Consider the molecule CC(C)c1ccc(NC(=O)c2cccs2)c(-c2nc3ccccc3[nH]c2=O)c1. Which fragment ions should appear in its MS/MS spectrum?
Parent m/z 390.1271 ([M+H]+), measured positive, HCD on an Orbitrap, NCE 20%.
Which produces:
110.9896 <100.0>[C5H3OS+] 262.1336 <46.2>[C17H16N3+] 390.1265 <36.7>[C22H20N3O2S+] 306.1234 <14.5>[C18H16N3O2+] 372.1158 <11.4>[C22H18N3OS+]
